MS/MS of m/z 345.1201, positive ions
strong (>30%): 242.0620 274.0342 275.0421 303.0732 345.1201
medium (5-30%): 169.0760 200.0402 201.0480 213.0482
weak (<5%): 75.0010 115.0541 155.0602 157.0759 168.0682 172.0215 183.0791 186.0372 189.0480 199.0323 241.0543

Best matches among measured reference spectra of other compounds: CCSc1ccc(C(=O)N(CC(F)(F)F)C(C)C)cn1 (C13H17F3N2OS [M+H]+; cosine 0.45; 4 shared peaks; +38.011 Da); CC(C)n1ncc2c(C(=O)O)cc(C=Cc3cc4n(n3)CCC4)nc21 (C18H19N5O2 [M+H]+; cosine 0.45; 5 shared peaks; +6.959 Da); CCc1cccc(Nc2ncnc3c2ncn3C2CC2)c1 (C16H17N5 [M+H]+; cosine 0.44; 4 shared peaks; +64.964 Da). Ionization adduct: [M+H]+. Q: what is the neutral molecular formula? C17H20N4S2. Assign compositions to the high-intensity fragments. 303.0732 C14H15N4S2+; 275.0421 C12H11N4S2+; 274.0342 C12H10N4S2+; 242.0620 C12H10N4S+. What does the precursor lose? C3H6 (propene) to 303.0732. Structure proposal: CCn1c(SC(C)C)nnc1-c1cc(-c2ccccc2)sc1N. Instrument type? Orbitrap ID-X, MSn scans merged into one pseudo-MS2. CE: NCE 20/40/45/60 merged.
